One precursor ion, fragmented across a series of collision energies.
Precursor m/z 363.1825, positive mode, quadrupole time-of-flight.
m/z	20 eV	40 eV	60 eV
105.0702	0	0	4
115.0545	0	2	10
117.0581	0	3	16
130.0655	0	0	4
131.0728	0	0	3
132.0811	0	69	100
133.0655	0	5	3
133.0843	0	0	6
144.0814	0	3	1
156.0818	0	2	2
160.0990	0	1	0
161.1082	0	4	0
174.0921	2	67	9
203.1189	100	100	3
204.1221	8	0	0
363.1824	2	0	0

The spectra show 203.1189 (C12H15N2O+) as the strongest signal at low energy, with 132.0811 (C9H10N+) taking its place at high energy.
Q: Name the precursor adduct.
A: [M+H]+
Q: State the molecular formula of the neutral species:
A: C21H22N4O2
Q: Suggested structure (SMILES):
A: CC(=O)Nc1cccc2c1CCN(Cc1nc(-c3cccc(C)c3)no1)C2
